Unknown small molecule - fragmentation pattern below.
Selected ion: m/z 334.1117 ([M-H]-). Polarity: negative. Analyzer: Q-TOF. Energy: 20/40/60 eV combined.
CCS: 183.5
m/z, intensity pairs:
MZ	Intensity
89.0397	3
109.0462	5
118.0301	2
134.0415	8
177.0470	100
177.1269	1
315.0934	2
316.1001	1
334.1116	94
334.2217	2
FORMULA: C18H14FN5O
GROUPS: amide, nitrile, benzene ring, aryl fluoride
SMILES: Cc1nc(NC(=O)c2ccc(C)c(F)c2)n(-c2ccc(C#N)cc2)n1
